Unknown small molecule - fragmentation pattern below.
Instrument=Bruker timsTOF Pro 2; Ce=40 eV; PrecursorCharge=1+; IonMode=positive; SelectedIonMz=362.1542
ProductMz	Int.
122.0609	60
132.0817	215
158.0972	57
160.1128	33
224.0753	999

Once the [M+H]+ adduct is accounted for, M = 362.1542 - 1.0073 = 361.1469 Da.
Searched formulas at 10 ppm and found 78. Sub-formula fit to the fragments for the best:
C18H21ClFN5 -0.1 ppm, 100%
C11H23N9OS2 +0.6 ppm, 100%
C18H23N3O3S +2.5 ppm, 100%
C18H23N3O3S and C18H21ClFN5 explain the fragments about equally well. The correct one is C18H23N3O3S (+2.5 ppm, RDBE 9).
So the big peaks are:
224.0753 C11H14NO2S+, loss of C7H10N2O
160.1128 C11H14N+, loss of C7H10N2O3S
158.0972 C11H12N+, loss of C7H12N2O3S
132.0817 C9H10N+, loss of C9H14N2O3S
122.0609 C7H8NO+, loss of C11H16N2O2S
Annotated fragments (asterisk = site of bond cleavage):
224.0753 *C(C)c1ccc(N2CCCS2(=O)=O)cc1
122.0609 *C(=O)c1ccn(C)c1C
Conclusion: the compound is Cc1c(C(=O)NC(C)c2ccc(N3CCCS3(=O)=O)cc2)ccn1C, formula C18H23N3O3S.
